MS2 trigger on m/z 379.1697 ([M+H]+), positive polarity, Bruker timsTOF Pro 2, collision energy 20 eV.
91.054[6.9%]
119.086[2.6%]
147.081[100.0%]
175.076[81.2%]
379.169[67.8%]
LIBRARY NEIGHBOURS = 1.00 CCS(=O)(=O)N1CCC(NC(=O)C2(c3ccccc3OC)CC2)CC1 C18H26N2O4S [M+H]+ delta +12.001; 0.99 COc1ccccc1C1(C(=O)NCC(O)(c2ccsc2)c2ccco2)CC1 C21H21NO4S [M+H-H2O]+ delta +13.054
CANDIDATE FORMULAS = C17H31O5PS (-1.5 ppm), C19H26N2O4S (+2.9 ppm), C11H23ClN10O3 (-5.0 ppm); 94 CHNOPSFCl formulas within 10 ppm
FORMULA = C19H26N2O4S
RDBE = 8
SMILES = COc1ccccc1C1(C(=O)NC2CCN(S(=O)(=O)C3CC3)CC2)CC1
